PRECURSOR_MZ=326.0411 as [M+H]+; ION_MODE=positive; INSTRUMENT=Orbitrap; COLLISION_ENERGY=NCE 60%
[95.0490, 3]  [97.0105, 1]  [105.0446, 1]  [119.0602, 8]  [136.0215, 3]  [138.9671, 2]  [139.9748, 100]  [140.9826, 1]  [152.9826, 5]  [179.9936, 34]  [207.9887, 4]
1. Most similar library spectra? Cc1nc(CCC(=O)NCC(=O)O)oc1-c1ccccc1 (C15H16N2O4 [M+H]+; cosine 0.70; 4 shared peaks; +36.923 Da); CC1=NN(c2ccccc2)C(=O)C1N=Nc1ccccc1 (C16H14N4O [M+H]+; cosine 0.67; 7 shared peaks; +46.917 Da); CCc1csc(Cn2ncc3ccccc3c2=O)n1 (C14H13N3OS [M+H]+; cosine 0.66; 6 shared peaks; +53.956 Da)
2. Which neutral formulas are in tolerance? C6H15ClF2N5O2PS (-0.7 ppm), C13H7ClF3N5 (-1.2 ppm), C16H11N3OS2 (-1.6 ppm), C11H14F2NO4PS (-3.4 ppm); 44 CHNOPSFCl formulas within 5 ppm
3. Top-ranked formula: C16H11N3OS2
4. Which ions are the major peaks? 179.9936 C8H6NS2+; 119.0602 C7H7N2+
5. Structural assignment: c1ccccc1-c1noc(Cc2nc(-c3cccs3)cs2)n1
